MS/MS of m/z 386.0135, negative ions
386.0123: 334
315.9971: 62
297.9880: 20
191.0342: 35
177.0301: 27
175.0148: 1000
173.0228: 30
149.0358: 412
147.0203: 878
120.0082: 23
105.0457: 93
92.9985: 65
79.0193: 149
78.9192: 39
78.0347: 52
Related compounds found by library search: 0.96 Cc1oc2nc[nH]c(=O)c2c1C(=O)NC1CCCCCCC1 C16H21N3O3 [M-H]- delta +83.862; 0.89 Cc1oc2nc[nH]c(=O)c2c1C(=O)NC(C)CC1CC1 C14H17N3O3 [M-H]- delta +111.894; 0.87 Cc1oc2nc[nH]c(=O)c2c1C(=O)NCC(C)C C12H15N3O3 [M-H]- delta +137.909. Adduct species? [M-H]-. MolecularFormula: C17H14BrN3O3. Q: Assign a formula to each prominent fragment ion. 175.0148 C8H3N2O3-; 149.0358 C7H5N2O2-; 147.0203 C7H3N2O2-. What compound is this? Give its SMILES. Cc1oc2nc[nH]c(=O)c2c1C(=O)NC1CC1c1ccc(Br)cc1. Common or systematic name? N-[(1R,2S)-2-(4-bromophenyl)cyclopropyl]-6-methyl-4-oxo-3H,4H-furo[2,3-d]pyrimidine-5-carboxamide. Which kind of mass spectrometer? Bruker timsTOF Pro 2. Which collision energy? 40 eV. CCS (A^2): 185.9.
